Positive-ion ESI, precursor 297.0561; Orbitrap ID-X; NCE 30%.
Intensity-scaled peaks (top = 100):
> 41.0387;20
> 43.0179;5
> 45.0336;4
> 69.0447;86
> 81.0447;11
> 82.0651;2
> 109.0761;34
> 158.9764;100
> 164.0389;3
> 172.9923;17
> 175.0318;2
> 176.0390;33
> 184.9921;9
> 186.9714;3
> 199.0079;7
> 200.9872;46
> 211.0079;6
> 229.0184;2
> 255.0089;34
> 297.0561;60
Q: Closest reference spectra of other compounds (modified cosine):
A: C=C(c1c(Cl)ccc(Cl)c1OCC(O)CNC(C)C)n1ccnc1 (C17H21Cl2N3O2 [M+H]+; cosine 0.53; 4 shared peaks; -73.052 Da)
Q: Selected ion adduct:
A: [M+H]+
Q: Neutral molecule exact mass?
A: 296.0483
Q: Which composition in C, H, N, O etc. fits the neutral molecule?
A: C14H14Cl2N2O
Q: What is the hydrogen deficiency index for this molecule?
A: 8
Q: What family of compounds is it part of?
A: Benzylethers
Q: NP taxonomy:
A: Alkaloids; Histidine alkaloids
Q: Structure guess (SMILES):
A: C=CCOC(Cn1ccnc1)c1ccc(Cl)cc1Cl
Q: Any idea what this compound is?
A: Enilconazole
Q: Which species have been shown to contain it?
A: Ganoderma lucidum
